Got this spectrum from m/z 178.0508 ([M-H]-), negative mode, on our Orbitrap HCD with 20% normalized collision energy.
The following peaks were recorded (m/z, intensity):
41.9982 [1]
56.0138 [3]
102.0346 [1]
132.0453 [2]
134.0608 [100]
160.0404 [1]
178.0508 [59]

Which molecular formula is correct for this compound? C9H9NO3
Determine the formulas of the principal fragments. 134.0608 C8H8NO-
In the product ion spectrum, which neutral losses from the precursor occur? CO2 (carbon dioxide) to 134.0608
Hydrogen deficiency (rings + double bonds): 6
Biosynthetic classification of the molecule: Amino acids and Peptides / Small peptides / Aminoacids
Functional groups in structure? carboxylic acid, amide, benzene ring
Name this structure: Hippuric acid
Write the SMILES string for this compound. O=C(O)CNC(=O)c1ccccc1
